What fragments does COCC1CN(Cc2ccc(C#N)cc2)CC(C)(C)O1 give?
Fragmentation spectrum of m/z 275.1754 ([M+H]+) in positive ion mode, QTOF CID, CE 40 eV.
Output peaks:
84.081(20.1) <C5H10N+>
89.039(13.0) <C7H5+>
116.051(100.0) <C8H6N+>
Ion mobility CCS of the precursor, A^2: 171.9
